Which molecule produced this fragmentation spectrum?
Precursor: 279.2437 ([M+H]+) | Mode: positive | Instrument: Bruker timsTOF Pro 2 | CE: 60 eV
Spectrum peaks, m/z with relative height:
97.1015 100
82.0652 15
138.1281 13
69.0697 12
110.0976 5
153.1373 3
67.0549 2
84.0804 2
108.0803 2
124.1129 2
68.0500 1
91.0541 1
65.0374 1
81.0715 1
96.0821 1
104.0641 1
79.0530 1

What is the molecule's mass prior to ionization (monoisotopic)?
278.2358
What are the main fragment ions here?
153.1373 C9H17N2+; 138.1281 C9H16N+; 110.0976 C7H12N+; 97.1015 C7H13+; 82.0652 C5H8N+; 69.0697 C5H9+
Which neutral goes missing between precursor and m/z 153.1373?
C8H14O
Formula:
C17H30N2O
Calculate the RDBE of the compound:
4
Structural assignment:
CCC1(C(=O)N2CCC(C3CCNC3)CC2)CCCC1
